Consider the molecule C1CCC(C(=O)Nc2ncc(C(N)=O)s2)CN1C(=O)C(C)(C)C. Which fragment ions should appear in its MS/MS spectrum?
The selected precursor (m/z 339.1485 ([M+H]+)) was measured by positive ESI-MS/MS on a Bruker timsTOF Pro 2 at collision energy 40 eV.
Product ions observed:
s (> 30 %): 84.081 [C5H10N+], 112.076 [C6H10NO+], 144.023 [C4H6N3OS+], 168.139 [C10H18NO+]
m (5–30 %): 100.076 [C5H10NO+], 126.996 [C4H3N2OS+], 156.024 [C5H6N3OS+], 196.133 [C11H18NO2+], 255.092 [C10H15N4O2S+]
w (≤ 5 %): 85.065 [C5H9O+], 101.016 [C3H5N2S+], 146.020, 210.070 [C9H12N3OS+]
Collision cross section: 178.2
